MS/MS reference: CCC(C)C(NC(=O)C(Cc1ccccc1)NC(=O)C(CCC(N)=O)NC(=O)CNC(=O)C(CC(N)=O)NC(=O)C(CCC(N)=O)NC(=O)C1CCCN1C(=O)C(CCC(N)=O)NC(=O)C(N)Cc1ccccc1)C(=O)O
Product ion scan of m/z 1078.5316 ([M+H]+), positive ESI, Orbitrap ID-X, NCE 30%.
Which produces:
+++ (30-100%): m/z 70.0650 [C4H8N+] / 120.0807 [C8H10N+] / 226.1192 / 276.1339 [C14H18N3O3+] / 300.1303
++ (5-30%): m/z 101.0708 / 243.1457 / 340.1625
